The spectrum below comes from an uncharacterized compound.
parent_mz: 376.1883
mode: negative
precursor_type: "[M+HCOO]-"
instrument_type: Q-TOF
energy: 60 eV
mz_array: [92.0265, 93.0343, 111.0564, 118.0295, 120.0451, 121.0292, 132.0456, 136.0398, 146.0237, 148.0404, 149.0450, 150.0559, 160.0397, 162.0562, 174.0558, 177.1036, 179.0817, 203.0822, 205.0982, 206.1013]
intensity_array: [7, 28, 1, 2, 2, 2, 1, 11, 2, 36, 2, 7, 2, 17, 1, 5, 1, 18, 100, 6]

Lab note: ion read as [M+HCOO]-, so M = 376.1883 - 44.9982 = 331.1901 Da.
formula_candidates=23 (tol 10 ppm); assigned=C18H25N3O3; error=+1.5 ppm; rdbe=8
Fragment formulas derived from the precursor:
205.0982 C11H13N2O2-, loss of C8H13NO3
203.0822 C11H11N2O2-, loss of C8H15NO3
162.0562 C9H8NO2-, loss of C10H18N2O3
150.0559 C8H8NO2-, loss of C11H18N2O3
148.0404 C8H6NO2-, loss of C11H20N2O3
136.0398 C7H6NO2-, loss of C12H20N2O3
93.0343 C6H5O-, loss of C13H21N3O4
These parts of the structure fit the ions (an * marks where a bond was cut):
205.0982 *N1CCN(C(=O)c2cccc(O)c2)CC1
203.0822 *N1CCN(C(=O)c2cccc(O)c2)CC1
136.0398 *N(*)C(=O)c1cccc(O)c1
93.0343 *c1cccc(O)c1
Hence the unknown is O=C(NCC1CCCC1)N1CCN(C(=O)c2cccc(O)c2)CC1, corresponding to C18H25N3O3.
